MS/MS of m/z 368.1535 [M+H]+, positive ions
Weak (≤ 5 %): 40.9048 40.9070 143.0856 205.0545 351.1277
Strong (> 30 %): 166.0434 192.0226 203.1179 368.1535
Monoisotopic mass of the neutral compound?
367.1467
Neutral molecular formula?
C19H21N5OS
Assign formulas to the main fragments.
203.1179 C12H15N2O+; 192.0226 C8H6N3OS+; 166.0434 C7H8N3S+
Compound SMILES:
Cn1cc(-c2ncc(C(=O)N3CC(CN)C(c4ccccc4)C3)s2)cn1
Instrument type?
Orbitrap ID-X
Energy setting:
NCE 15
